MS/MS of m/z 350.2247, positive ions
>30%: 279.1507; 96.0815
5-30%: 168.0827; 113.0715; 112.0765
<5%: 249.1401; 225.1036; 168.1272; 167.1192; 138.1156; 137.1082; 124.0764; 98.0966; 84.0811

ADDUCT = [M+H]+
FORMULA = C19H28FN3O2
FRAGMENTS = 279.1507 C15H20FN2O2+, 168.0827 C9H11FNO+, 113.0715 C5H9N2O+, 112.0765 C6H10NO+, 96.0815 C6H10N+
NEUTRAL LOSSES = C4H9N (pyrrolidine) to 279.1507
SMILES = O=C(CN1CCCC(N2CCCC2)C1)NCCOc1cccc(F)c1
INSTRUMENT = Bruker timsTOF Pro 2
COLLISION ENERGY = 40 eV
CCS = 180.7
